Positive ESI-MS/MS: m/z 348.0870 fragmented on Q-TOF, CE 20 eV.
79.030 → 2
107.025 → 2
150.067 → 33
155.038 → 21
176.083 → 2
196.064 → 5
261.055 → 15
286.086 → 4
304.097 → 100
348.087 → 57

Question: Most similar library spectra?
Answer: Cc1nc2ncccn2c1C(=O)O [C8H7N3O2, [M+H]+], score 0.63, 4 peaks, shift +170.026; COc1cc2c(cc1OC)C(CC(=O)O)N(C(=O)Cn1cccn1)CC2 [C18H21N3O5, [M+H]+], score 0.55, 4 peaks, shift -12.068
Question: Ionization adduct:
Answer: [M+H]+
Question: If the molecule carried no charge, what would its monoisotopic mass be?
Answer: 347.0785
Question: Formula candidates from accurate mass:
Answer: C15H14ClN5O3 (+3.5 ppm), C13H11ClFN9 (-3.7 ppm), C8H19ClFN7OS2 (+9.3 ppm), C9H19Cl2N5O5 (+9.8 ppm); 97 CHNOPSFCl formulas within 10 ppm
Question: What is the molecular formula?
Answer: C15H14ClN5O3
Question: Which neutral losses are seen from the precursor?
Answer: CO2 (carbon dioxide) to 304.097
Question: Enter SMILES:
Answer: O=C(O)c1cnc(C(=O)N2CCN(c3ccc(Cl)cn3)CC2)cn1
